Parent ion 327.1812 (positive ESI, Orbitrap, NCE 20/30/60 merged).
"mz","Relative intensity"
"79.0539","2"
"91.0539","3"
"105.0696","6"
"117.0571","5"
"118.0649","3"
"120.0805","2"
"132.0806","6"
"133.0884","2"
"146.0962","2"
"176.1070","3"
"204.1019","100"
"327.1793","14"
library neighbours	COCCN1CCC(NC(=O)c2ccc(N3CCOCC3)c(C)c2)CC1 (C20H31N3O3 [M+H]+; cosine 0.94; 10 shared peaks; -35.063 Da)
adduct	[M+H-H2O]+
formula	C18H24N4O3
fragments	204.1019 C12H14NO2+, 176.1070 C11H14NO+, 132.0806 C9H10N+, 117.0571 C8H7N+
smiles	c1cc(N2CCOCC2)c(C)cc1C(=O)NCC(O)c1ccnn1C
